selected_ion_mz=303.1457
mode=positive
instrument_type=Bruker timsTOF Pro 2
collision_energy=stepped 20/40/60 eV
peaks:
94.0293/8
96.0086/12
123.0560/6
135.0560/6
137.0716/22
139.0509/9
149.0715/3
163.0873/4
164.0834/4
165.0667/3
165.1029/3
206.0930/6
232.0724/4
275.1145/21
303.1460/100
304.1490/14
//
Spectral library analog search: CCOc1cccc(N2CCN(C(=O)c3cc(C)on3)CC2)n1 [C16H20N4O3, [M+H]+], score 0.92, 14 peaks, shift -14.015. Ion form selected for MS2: [M+H]+. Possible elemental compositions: C8H24ClN6O2P (-0.9 ppm), C9H24Cl2N6O (-1.5 ppm), C15H18N4O3 (+1.8 ppm), C15H26O2S2 (+3.3 ppm), C11H24ClFN2O4 (-8.1 ppm); 33 CHNOPSFCl formulas within 10 ppm. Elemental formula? C15H18N4O3. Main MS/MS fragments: 275.1145 C13H15N4O3+; 137.0716 C7H9N2O+; 96.0086 C4H2NO2+. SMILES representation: CCOc1cccc(N2CCN(C(=O)c3ccon3)CC2)n1.
